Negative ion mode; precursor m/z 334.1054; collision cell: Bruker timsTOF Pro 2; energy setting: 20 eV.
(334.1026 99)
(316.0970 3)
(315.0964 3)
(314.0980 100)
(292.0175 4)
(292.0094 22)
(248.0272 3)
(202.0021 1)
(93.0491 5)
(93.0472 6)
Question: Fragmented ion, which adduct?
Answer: [M-H]-
Question: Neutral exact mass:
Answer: 335.1115
Question: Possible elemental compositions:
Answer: C15H23ClFNO2S (+1.4 ppm), C13H22NO7P (-2.1 ppm), C13H19F2N3O3S (+3.5 ppm); 67 CHNOPSFCl formulas within 10 ppm
Question: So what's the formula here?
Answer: C13H19F2N3O3S
Question: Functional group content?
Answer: sulfonamide, pyrazole
Question: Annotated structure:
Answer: O=S(=O)(NCC1CCCCC1(F)F)c1cnn2c1OCCC2
Question: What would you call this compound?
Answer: N-[(2,2-difluorocyclohexyl)methyl]-5H,6H,7H-pyrazolo[3,2-b][1,3]oxazine-3-sulfonamide
